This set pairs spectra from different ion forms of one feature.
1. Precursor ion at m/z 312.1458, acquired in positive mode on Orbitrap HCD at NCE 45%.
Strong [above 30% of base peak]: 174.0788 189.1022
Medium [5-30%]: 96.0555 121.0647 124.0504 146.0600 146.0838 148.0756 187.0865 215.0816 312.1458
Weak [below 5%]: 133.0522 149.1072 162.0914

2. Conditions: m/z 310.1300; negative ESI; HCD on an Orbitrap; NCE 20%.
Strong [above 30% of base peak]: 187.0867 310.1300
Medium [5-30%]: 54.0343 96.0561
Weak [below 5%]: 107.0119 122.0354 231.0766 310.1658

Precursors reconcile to 311.1385 from 312.1458 as [M+H]+, 311.1373 from 310.1300 as [M-H]-.
FORMULA: C16H17N5O2
FRAGMENTS: from the [M+H]+ precursor, 215.0816 C12H11N2O2+, 189.1022 C11H13N2O+, 187.0865 C11H11N2O+, 174.0788 C10H10N2O+, 96.0555 C4H6N3+
SMILES: COc1ccc(-c2cc(C(=O)Nc3cnn(C)c3)n(C)n2)cc1
